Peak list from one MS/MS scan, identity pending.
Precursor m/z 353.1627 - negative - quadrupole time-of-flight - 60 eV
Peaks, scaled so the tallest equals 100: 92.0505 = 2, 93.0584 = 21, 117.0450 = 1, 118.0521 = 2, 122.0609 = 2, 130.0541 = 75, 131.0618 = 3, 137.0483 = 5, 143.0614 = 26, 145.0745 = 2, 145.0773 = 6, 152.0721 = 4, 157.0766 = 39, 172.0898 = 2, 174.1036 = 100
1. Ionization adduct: [M-H]-
2. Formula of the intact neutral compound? C19H22N4O3
3. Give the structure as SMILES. COC(=O)c1c(C)[nH]c(C(=O)NCCCc2nc3ccccc3[nH]2)c1C
4. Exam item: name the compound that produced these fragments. methyl 5-{[3-(1H-1,3-benzodiazol-2-yl)propyl]carbamoyl}-2,4-dimethyl-1H-pyrrole-3-carboxylate
